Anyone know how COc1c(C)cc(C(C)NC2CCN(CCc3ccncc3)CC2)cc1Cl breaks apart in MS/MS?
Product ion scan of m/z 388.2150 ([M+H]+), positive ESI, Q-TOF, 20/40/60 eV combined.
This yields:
strong (>30%): 106.066 183.058 388.215
medium (5-30%): 117.070 135.092 148.089 168.034 295.159
Ion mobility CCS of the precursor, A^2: 199.7
